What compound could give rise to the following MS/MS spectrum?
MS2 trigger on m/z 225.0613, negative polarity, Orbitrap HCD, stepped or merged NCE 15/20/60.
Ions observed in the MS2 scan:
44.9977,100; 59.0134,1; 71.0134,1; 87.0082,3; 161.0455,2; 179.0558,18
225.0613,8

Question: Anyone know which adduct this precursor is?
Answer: [M+HCOO]-
Question: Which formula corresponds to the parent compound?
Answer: C6H12O6
Question: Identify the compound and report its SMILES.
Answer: OC1C(O)C(O)C(O)C(O)C1O
Question: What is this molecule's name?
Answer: inositol
Question: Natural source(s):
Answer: Glycine max, Pisum sativum, Phaseolus vulgaris, Cornus florida, among others
